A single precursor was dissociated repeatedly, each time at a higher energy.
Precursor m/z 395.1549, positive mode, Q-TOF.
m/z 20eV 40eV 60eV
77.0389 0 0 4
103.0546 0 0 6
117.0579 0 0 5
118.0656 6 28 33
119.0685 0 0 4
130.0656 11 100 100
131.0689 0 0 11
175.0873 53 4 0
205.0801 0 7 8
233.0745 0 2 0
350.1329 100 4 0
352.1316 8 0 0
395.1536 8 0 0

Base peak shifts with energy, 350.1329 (C20H20N3OS+) first, then 130.0656 (C9H8N+) at the top of the ramp.
Which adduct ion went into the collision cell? [M+H]+. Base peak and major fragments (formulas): 350.1329 C20H20N3OS+, 175.0873 C10H11N2O+, 130.0656 C9H8N+, 118.0656 C8H8N+. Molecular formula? C21H22N4O2S. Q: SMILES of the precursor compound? NC(=O)C1Cc2ccccc2N1CC(=O)Nc1sc2c(c1C#N)CCCCC2.
